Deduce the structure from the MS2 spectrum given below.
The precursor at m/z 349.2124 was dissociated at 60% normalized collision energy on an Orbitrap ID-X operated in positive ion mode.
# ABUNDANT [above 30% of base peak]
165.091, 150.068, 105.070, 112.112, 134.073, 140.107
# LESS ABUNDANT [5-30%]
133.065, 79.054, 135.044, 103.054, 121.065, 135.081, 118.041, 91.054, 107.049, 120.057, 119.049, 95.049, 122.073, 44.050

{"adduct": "[M+H]+", "formula": "C19H28N2O4", "smiles": "COc1ccc(C(C)NC(=O)CN2CCCCCCC2=O)cc1OC"}
